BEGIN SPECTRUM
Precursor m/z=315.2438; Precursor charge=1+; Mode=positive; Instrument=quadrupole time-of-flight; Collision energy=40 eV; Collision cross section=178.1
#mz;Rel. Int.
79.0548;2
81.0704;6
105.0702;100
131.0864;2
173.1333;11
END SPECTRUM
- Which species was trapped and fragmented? [M+H]+
- What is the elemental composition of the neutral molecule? C20H30N2O
- What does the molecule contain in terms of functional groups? amide, primary amine, benzene ring, pyrrolidine
- Connectivity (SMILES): Cc1cccc(C2(C(=O)N3CCC(C)(CN)C3)CCCCC2)c1
